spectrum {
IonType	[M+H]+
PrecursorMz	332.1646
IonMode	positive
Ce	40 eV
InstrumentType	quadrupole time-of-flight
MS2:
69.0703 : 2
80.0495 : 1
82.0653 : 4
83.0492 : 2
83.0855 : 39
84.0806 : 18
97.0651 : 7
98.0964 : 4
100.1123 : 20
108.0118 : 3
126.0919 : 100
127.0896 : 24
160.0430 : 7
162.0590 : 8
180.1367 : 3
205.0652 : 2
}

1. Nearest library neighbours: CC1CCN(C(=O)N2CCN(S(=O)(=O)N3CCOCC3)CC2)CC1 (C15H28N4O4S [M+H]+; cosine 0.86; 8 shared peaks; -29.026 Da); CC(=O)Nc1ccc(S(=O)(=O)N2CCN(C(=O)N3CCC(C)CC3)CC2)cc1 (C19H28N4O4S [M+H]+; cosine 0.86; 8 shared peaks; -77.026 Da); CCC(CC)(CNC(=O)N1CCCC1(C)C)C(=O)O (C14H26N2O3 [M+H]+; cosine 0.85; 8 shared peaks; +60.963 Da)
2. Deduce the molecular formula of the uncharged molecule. C14H25N3O4S
3. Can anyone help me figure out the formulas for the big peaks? 162.0590 C6H12NO2S+; 126.0919 C7H12NO+; 100.1123 C6H14N+; 84.0806 C5H10N+; 83.0855 C6H11+
4. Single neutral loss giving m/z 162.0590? C8H14N2O2
5. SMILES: N(CC1CCN(S(C)(=O)=O)C1)C(=O)C(=O)N1CCC(C)CC1
